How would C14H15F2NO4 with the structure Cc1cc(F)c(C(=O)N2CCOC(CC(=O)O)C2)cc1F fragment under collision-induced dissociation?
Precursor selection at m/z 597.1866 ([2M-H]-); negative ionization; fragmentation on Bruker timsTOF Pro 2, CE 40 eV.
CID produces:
intense (above 30% of base peak): [171.026, 298.090 [C14H14F2NO4-]]
moderate (5-30%): [190.067 [C11H9FNO-], 204.083 [C12H11FNO-], 214.068 [C10H10F2NO2-], 234.093 [C13H13FNO2-]]
faint (below 5%): [216.083 [C13H11FNO-]]
CCS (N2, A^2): 224.1
